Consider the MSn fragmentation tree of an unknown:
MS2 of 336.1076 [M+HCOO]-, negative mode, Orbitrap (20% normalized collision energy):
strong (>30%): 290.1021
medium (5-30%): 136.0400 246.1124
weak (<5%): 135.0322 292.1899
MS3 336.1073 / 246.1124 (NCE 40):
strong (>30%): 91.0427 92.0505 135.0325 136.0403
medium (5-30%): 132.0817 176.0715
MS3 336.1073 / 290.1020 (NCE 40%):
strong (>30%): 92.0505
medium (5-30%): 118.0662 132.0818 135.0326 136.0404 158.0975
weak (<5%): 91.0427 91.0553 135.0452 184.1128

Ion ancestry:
C16H18NO7-, minus C2H2O4 gives C14H16NO3-
C16H18NO7-, minus CH2O2 gives C15H16NO5-
Question: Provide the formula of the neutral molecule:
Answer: C15H17NO5
Question: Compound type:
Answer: Benzoic acids and derivatives
Question: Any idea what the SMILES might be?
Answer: CC(O)C=CC1OC(=O)CC1Nc1ccc(C(=O)O)cc1
Question: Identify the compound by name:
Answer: Obscurolide A1
